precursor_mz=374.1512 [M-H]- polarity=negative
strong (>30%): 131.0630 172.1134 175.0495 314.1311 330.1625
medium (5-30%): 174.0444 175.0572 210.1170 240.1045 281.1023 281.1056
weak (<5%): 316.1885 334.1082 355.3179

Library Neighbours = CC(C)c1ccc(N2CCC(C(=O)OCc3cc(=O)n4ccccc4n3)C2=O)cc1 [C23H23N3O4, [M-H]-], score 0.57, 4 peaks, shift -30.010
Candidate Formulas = C22H21N3O3 (+0.5 ppm), C14H25N5O5S (+2.2 ppm), C20H26NO4P (-3.9 ppm), C17H27FNO5P (-7.0 ppm); 83 CHNOPSFCl formulas within 10 ppm
Formula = C22H21N3O3
Fragments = 330.1625 C21H20N3O-, 314.1311 C20H16N3O-, 174.0444 C9H6N2O2-, 172.1134 C12H14N-, 131.0630 C8H7N2-
Neutral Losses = CO2 (carbon dioxide) to 330.1625
Smiles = c12ccc(C(C)(C)C)cc1[nH]c(C(=O)OCc1cc(=O)n3ccccc3n1)c2
Instrument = Bruker timsTOF Pro 2
Collision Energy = 40 eV
Ccs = 206.1
